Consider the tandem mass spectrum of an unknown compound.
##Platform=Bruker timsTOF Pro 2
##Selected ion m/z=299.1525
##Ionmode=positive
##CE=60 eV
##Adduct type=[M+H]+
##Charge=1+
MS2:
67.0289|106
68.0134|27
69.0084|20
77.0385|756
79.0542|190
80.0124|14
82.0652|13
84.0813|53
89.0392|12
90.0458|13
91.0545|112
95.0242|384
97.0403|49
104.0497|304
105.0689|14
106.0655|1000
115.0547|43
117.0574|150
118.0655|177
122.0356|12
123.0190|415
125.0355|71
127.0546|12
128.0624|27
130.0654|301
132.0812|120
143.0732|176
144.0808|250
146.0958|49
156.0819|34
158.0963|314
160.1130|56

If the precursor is [M+H]+, then M = 299.1525 - 1.0073 = 298.1452 Da.
Within 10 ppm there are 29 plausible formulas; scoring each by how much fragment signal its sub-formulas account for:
C14H23N2O3P +2.0 ppm, 99%
C13H19FN4O3 +3.7 ppm, 99%
C13H22N4O2S -3.8 ppm, 99%
C16H18N4O2 +7.5 ppm, 100%
C18H19FN2O -9.8 ppm, 90%
Of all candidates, C16H18N4O2 explains the product ions best (+7.5 ppm, RDBE 10).
Top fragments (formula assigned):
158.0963 C11H12N+, loss of C5H7N3O2
123.0190 C5H3N2O2+, loss of C11H16N2
106.0655 C7H8N+, loss of C9H11N3O2
95.0242 C4H3N2O+, loss of C12H16N2O
77.0385 C6H5+, loss of C10H14N4O2; phenyl
Substructure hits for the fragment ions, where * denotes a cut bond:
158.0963 *CC1CCN(c2ccccc2)C1
123.0190 *C(=O)c1ccc(=O)[nH]n1
95.0242 *c1ccc(=O)[nH]n1
77.0385 *c1ccccc1
Compound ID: 6-oxo-N-[(1-phenylpyrrolidin-3-yl)methyl]-1,6-dihydropyridazine-3-carboxamide; molecular formula C16H18N4O2; SMILES O=C(NCC1CCN(c2ccccc2)C1)c1ccc(=O)[nH]n1
